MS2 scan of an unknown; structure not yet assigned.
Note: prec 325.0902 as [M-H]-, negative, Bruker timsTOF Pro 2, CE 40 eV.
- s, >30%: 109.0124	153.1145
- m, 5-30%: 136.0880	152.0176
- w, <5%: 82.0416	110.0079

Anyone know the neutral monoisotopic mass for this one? 326.0968
Which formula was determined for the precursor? C14H18ClN4OS-
Fragment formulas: 153.1145 C7H13N4-, 136.0880 C7H10N3-, 109.0124 C6H5S-
What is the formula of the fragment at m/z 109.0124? C6H5S-
Mass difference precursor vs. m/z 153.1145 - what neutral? C7H5ClOS
Which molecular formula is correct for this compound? C14H19ClN4OS
What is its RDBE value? 7
functional_groups: amide, thiophene, aryl chloride
Connectivity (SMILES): Cc1nnc(C(NC(=O)CCc2ccc(Cl)s2)C(C)C)[nH]1
